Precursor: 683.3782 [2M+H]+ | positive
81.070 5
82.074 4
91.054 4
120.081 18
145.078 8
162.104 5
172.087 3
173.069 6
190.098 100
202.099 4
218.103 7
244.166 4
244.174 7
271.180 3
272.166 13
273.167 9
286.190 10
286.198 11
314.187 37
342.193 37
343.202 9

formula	C18H23N5O2
fragments	342.193 C18H24N5O2+; 272.166 C17H22NO2+; 218.103 C10H12N5O+; 120.081 C8H10N+; 81.070 C6H9+
diagnostic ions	91.054 = benzyl/tropylium
rdbe	10
smiles	O=C(NC1CCCC2OCCC12)C(Cc1ccccc1)n1cnnn1
instrument	Bruker timsTOF Pro 2
collision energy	40 eV
ccs	275.2
